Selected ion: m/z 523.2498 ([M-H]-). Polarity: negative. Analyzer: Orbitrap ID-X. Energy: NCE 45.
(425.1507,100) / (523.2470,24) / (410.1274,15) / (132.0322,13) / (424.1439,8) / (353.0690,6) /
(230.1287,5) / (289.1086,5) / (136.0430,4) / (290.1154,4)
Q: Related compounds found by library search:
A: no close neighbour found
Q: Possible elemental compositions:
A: C27H36N6O3S (+0.2 ppm), C24H43ClF2N4S2 (-2.9 ppm), C18H43Cl2FN8O2S (-3.8 ppm), C26H38ClF5N2O (-4.2 ppm); 150 CHNOPSFCl formulas within 5 ppm
Q: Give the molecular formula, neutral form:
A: C27H36N6O3S
Q: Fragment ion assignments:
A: 424.1439 C21H22N5O3S-
Q: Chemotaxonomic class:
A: Benzenoids > Benzene and substituted derivatives > Benzenesulfonamides
Q: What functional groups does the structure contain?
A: tertiary amine; aniline nitrogen; sulfonamide; benzene ring; pyrrolidine; pyrimidine
Q: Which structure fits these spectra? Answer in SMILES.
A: Cc1cnc(Nc2ccc(OCCN3CCCC3)cc2)nc1Nc1cccc(S(=O)(=O)NC(C)(C)C)c1
Q: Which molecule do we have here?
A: Fedratinib
